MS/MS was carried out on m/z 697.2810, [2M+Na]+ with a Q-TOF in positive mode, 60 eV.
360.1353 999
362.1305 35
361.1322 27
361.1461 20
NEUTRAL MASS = 337.1460
FORMULA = C16H23N3O3S
